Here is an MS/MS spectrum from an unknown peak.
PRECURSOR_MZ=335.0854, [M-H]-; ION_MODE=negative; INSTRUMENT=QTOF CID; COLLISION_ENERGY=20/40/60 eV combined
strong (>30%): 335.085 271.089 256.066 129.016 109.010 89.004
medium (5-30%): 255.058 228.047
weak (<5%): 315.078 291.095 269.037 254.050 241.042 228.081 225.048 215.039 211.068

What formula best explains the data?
C16H14F2N2O4
Deduced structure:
COC(=O)N(C)c1ccc(NC(=O)c2c(F)ccc(O)c2F)cc1
